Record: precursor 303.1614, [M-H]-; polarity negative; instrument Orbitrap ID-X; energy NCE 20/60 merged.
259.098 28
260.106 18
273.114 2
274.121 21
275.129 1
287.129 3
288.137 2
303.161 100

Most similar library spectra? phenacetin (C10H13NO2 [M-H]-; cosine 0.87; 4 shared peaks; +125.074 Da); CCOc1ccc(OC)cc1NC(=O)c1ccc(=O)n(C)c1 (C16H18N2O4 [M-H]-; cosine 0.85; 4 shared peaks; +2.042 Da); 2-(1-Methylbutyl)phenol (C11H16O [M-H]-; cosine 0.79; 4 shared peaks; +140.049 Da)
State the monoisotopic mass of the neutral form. 304.1688
Candidate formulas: C11H21F5N4 (+0.1 ppm), C15H25FO5 (+0.2 ppm), C19H20N4 (-0.4 ppm), C9H18F2N10 (+0.9 ppm), C16H29FS2 (-2.6 ppm); 9 CHNOPSFCl formulas within 5 ppm
Chemical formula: C19H20N4
Structural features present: benzene ring; imidazole
Report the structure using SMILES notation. CCCc1nc2c(C)cc(-c3nc4ccccc4n3C)cc2[nH]1
